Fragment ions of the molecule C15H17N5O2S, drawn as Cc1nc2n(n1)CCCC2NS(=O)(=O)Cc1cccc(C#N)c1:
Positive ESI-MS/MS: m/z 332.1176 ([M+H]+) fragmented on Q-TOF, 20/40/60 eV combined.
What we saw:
68.0501 = 8 [C4H6N+]
69.0452 = 3
89.0391 = 18 [C7H5+]
116.0504 = 72 [C8H6N+]
124.0877 = 2 [C6H10N3+]
136.0879 = 86 [C7H10N3+]
151.0986 = 2 [C7H11N4+]
152.1055 = 3
199.0650 = 5 [C7H11N4OS+]
199.0984 = 5
268.1563 = 3
332.1185 = 100 [C15H18N5O2S+]
CCS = 174.0
